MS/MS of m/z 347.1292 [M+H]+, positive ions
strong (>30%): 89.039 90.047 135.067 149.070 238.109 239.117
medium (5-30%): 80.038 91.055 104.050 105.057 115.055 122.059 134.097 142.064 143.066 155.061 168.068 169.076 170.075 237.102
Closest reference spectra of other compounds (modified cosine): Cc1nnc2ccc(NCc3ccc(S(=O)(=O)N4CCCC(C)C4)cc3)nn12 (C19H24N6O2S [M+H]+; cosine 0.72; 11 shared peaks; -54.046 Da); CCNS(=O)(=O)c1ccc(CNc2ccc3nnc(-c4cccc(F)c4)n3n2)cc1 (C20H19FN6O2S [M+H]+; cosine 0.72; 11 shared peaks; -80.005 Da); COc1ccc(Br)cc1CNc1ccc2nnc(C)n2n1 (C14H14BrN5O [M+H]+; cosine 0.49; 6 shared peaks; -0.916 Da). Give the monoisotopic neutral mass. 346.1212. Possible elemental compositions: C12H25ClFN2O4P (-1.5 ppm), C15H18N6O2S (+2.1 ppm), C13H28FO3PS2 (+5.1 ppm); 87 CHNOPSFCl formulas within 10 ppm. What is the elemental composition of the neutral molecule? C15H18N6O2S. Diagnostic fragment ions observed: 91.055 = benzyl/tropylium. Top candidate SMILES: c1(S(=O)(=O)N(C)C)ccc(CNc2ccc3nc(C)nn3n2)cc1. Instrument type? Bruker timsTOF Pro 2. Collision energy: 60 eV. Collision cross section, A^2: 190.5.
